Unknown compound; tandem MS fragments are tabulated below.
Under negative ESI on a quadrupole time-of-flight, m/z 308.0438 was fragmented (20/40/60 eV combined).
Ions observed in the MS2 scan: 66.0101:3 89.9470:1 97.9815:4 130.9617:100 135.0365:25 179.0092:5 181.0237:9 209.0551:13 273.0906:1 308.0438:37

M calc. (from [M-H]-): 308.0438 + 1.0073 = 309.0511 Da
Mass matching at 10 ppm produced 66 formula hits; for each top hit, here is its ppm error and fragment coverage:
C10H14F2N3O2PS -0.5 ppm, 99%
C12H12FN5S2 -2.4 ppm, 99%
C6H11F4N5O3S -2.6 ppm, 99%
C9H13F2N5OS2 -6.1 ppm, 99%
Result: C12H12FN5S2 (-2.4 ppm, RDBE 9). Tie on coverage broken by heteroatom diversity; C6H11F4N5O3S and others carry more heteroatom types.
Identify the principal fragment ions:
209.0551 C10H10FN2S-, loss of C2HN3S
181.0237 C8H6FN2S-, loss of C4H5N3S
179.0092 C8H4FN2S-, loss of C4H7N3S
135.0365 C7H4FN2-, loss of C5H7N3S2
130.9617 C2HN3S2-, loss of C10H10FN2
97.9815 C2N3S-, loss of C10H11FN2S
Assign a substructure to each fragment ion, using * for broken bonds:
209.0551 *SCc1nc2c(F)cccc2n1CC
181.0237 *SCc1nc2c(F)cccc2n1*
179.0092 *SCc1nc2c(F)cccc2n1*
135.0365 *c1nc2c(F)cccc2n1*
Answer: C12H12FN5S2, n1nc(N)sc1SCc1nc2c(F)cccc2n1CC
